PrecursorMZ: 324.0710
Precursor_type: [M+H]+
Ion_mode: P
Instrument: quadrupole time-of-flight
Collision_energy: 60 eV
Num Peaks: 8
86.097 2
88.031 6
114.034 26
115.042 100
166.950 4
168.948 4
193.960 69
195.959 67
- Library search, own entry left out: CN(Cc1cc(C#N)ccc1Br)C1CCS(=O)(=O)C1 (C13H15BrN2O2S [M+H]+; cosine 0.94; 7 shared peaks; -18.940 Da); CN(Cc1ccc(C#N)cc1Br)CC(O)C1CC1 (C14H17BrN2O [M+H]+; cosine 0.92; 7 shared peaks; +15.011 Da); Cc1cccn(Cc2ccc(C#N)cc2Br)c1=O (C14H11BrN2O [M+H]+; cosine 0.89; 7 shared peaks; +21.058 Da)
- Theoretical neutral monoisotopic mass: 323.0633
- Which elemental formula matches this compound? C14H18BrN3O
- Fragment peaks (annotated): 193.960 C8H5BrN+; 166.950 C7H4Br+; 115.042 C8H5N+; 114.034 C8H4N+
- Structure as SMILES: CN(C)C(=O)C(C)(C)NCc1ccc(C#N)cc1Br
- Give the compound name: 2-{[(2-bromo-4-cyanophenyl)methyl]amino}-N,N,2-trimethylpropanamide
